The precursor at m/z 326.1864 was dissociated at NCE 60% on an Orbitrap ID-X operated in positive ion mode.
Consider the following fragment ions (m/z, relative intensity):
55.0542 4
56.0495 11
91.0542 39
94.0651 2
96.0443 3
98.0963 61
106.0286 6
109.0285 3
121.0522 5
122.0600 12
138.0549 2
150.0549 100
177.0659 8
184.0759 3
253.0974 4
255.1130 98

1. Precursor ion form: [M+H]+
2. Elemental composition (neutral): C19H23N3O2
3. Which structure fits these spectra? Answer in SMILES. O=C(NCc1ccccc1)c1ccc(=O)n(CCN2CCCC2)c1
4. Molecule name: N-BENZYL-6-OXO-1-[2-(PYRROLIDIN-1-YL)ETHYL]-1,6-DIHYDROPYRIDINE-3-CARBOXAMIDE
